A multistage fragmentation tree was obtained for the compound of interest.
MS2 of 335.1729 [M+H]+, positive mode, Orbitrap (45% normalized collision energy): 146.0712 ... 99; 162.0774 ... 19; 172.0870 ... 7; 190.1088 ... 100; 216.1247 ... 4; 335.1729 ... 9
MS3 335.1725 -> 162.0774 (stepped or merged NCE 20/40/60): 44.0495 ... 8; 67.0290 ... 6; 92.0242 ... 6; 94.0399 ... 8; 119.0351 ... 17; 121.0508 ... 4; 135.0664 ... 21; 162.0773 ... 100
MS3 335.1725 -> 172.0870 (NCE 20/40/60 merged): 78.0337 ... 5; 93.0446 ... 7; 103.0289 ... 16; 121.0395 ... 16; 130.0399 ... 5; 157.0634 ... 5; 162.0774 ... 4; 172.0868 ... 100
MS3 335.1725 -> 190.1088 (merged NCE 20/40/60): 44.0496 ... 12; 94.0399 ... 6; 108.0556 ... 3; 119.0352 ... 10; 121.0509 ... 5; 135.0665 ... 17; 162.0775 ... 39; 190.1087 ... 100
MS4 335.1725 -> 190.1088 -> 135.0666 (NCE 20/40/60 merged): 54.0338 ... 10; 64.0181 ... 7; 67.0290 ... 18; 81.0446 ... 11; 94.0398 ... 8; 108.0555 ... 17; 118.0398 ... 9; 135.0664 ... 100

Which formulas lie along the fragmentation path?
C17H19N8+ -(C10H11N3)-> C7H8N5+
C17H19N8+ -(C7H9N5)-> C10H10N3+
C17H19N8+ -(C8H7N3)-> C9H12N5+ -(C3H5N)-> C6H7N4+
Formula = C17H18N8
Smiles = CCn1cnc2c(N3CCN(c4ncccc4C#N)CC3)ncnc21
Name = 2-[4-(9-ethyl-9H-purin-6-yl)piperazin-1-yl]pyridine-3-carbonitrile
